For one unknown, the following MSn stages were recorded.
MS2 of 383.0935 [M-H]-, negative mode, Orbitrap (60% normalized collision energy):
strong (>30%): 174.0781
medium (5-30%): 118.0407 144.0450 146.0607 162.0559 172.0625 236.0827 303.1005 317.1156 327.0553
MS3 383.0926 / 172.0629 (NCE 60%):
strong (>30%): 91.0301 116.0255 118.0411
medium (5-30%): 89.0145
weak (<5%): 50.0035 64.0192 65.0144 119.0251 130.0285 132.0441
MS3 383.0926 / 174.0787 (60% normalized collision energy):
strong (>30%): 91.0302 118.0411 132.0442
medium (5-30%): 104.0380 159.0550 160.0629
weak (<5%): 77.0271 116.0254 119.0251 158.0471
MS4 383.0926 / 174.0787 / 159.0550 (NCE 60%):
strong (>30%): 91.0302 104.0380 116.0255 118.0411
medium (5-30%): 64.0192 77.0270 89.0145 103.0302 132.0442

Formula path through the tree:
C17H15N6O3S-, minus C9H9NO3S gives C8H6N5-
C17H15N6O3S-, minus C9H7NO3S gives C8H8N5-, minus CH3 gives C7H5N5-
Formula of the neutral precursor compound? C17H16N6O3S. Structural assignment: Cn1cnnc1-c1cncc(NS(=O)(=O)c2ccc3c(c2)CCC(=O)N3)c1.
